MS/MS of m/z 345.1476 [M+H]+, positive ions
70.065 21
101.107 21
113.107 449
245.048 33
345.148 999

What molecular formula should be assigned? C18H21ClN4O
In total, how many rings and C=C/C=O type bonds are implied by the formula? 10
Structure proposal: c1cccc(-c2cc(CC(C#N)CN3CCN(C)CC3)no2)c1Cl
Which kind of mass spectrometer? Orbitrap ID-X
CE: NCE 20
